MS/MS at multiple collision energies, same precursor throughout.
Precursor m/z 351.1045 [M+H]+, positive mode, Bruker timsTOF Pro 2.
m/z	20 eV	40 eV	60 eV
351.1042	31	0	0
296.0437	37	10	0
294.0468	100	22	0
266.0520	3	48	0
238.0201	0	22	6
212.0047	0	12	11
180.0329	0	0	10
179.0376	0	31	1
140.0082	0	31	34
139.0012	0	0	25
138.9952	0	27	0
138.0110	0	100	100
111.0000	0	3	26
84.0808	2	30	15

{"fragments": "294.0468 C13H13ClN3OS+; 266.0520 C12H13ClN3S+; 238.0201 C10H9ClN3S+; 212.0047 C8H7ClN3S+; 180.0329 C8H7ClN3+; 111.0000 C6H4Cl+; 84.0808 C5H10N+", "formula": "C16H19ClN4OS", "smiles": "CCn1c(SC(C)C(=O)NC2CC2)nnc1-c1cccc(Cl)c1"}
